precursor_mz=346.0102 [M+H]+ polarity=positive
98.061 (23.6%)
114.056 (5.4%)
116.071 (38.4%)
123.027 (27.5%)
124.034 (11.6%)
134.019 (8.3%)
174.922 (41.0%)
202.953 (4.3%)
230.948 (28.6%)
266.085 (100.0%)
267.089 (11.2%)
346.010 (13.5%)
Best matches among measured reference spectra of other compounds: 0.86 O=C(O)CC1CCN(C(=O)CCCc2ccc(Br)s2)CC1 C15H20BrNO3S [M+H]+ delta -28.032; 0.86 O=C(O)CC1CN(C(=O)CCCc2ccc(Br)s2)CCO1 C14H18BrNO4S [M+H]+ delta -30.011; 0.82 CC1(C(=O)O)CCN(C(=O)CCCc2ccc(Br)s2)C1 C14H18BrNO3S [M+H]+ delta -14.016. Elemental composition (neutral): C13H16BrNO3S. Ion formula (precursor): C13H17BrNO3S+. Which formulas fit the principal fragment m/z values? 266.085 C13H16NO3S+, 230.948 C8H8BrOS+, 174.922 C5H4BrS+, 134.019 C8H6S+, 123.027 C7H7S+, 116.071 C5H10NO2+, 114.056 C5H8NO2+, 98.061 C5H8NO+. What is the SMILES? O=C(O)C1CCN(C(=O)CCCc2ccc(Br)s2)C1. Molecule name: 1-[4-(5-bromothiophen-2-yl)butanoyl]pyrrolidine-3-carboxylic acid. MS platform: Bruker timsTOF Pro 2. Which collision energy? stepped 20/40/60 eV. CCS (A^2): 166.7.
